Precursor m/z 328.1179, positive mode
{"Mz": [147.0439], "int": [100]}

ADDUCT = [M+H]+
CANDIDATE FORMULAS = C18H17NO5 (-0.2 ppm), C10H18F5NO5 (+0.3 ppm), C11H14F5N5O (-3.8 ppm), C11H19F6NOS (+4.5 ppm); 25 CHNOPSFCl formulas within 5 ppm
FORMULA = C18H17NO5
CLASS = Organic acids and derivatives > Carboxylic acids and derivatives > Amino acids, peptides, and analogues
SMILES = O=C(C=Cc1ccc(O)cc1)NC(Cc1ccc(O)cc1)C(=O)O
NAME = (2S)-3-(4-hydroxyphenyl)-2-[3-(4-hydroxyphenyl)prop-2-enamido]propanoic acid
REPORTED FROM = Theobroma cacao, Allium atroviolaceum
INSTRUMENT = Orbitrap ID-X
COLLISION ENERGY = NCE 15%
